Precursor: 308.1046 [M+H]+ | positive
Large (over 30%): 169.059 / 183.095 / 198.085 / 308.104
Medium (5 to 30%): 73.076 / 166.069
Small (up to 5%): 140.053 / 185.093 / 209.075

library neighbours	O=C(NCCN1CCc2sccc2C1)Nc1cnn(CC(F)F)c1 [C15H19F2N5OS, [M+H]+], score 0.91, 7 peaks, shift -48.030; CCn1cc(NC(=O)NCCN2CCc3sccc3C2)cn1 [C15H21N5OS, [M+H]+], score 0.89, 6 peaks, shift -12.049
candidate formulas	C12H16F3N3OS (+2.3 ppm), C8H15FN7O3P (+5.0 ppm), C12H22ClN3S2 (+9.6 ppm); 47 CHNOPSFCl formulas within 10 ppm
formula	C12H16F3N3OS
precursor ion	C12H17F3N3OS+
fragments	198.085 C6H11F3N3O+, 183.095 C9H15N2S+, 169.059 C5H8F3N2O+, 73.076 C3H9N2+
smiles	O=C(NCCN1CCc2sccc2C1)NCC(F)(F)F
instrument	Bruker timsTOF Pro 2
collision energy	20 eV
ccs	165.1
